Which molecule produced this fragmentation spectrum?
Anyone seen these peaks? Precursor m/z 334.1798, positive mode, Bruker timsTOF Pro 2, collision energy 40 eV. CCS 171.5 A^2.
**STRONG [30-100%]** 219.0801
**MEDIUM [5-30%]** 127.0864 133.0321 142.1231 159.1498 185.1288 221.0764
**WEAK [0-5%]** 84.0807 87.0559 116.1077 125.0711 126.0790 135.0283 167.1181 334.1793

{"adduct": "[M+H]+", "neutral_mass": "333.1722", "precursor_ion": "C14H28N3O4S+", "fragments": "219.0801 C8H15N2O3S+; 185.1288 C9H17N2O2+; 142.1231 C8H16NO+", "formula": "C14H27N3O4S", "rdbe": "3", "groups": "sulfone, tertiary amine, urea, morpholine", "smiles": "CC1CN(CCNC(=O)NCC2CCS(=O)(=O)C2)CC(C)O1"}
